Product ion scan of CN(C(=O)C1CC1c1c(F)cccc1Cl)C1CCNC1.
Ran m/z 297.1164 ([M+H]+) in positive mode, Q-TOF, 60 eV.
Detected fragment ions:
```text
- 107.0299 / 5.8 C7H4F+
- 133.0458 / 100.0 C9H6F+
- 134.0534 / 90.3 C9H7F+
- 143.0068 / 61.5 C7H5ClF+
- 149.0168 / 6.5
- 162.0485 / 7.0
- 167.0068 / 2.2 C9H5ClF+
- 169.0227 / 2.0 C9H7ClF+
```
CCS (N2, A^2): 169.9
